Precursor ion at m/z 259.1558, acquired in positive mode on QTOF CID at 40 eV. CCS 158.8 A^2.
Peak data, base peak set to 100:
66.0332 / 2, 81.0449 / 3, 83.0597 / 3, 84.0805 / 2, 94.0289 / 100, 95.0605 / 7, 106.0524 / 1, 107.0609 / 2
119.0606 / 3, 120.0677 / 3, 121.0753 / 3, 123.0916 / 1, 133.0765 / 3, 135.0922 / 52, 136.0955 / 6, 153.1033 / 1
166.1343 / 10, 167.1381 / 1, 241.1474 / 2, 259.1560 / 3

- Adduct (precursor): [M+H]+
- What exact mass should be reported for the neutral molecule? 258.1481
- Which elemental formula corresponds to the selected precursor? C14H19N4O+
- Peak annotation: 166.1343 C9H16N3+, 135.0922 C8H11N2+, 120.0677 C7H8N2+, 119.0606 C7H7N2+, 95.0605 C5H7N2+, 94.0289 C5H4NO+, 81.0449 C4H5N2+
- Composition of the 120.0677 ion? C7H8N2+
- Precursor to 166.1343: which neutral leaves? C5H3NO
- Write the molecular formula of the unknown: C14H18N4O
- How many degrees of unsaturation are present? 8
- Groups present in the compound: amide; imidazole
- Tentative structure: C1(CN(C)C(=O)c2cc[nH]c2)CCc2nccn2C1
